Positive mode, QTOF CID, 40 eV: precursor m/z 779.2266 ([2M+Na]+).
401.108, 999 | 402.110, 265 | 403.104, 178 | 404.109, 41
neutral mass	378.1184
formula	C17H22N4O2S2
precursor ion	C34H44N8NaO4S4+
